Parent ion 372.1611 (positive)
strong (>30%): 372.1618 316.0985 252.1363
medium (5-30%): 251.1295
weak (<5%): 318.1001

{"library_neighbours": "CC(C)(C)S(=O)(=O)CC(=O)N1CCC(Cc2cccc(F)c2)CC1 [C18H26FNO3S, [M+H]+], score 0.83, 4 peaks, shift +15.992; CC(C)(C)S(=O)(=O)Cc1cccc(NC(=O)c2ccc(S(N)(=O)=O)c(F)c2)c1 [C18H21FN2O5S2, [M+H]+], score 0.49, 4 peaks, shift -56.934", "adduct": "[M+Na]+", "formula": "C19H27NO3S", "precursor_ion": "C19H27NNaO3S+", "smiles": "CC(C)(C)S(=O)(=O)Cc1cccc(NC(=O)CC2=CCCCC2)c1", "name": "2-(cyclohex-1-en-1-yl)-N-{3-[(2-methylpropane-2-sulfonyl)methyl]phenyl}acetamide", "instrument": "Bruker timsTOF Pro 2", "collision_energy": "20/40/60 eV combined", "ccs": "193.5"}
